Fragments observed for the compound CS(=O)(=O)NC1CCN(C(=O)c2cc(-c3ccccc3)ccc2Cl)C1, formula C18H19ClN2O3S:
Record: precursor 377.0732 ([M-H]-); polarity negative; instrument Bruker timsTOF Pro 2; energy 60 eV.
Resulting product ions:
intense, > 30 %: 63.9628 [O2S-] 78.9738 [HNO2S-] 78.9865 [CH3O2S-] 93.9978 [CH4NO2S-]
moderate, 5–30 %: 134.0282 [C4H8NO2S-]
faint, ≤ 5 %: 119.0038
Collision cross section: 185.4
